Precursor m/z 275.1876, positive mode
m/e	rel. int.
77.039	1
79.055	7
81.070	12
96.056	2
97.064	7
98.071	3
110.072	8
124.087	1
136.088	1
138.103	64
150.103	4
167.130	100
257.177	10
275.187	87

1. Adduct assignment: [M+H]+
2. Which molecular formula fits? C15H22N4O
3. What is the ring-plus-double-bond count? 7
4. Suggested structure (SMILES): c1(C2CCCN(C(=O)C3CC=CCC3)C2)nncn1C
5. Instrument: Bruker timsTOF Pro 2
6. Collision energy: 20/40/60 eV combined
7. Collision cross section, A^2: 165.3
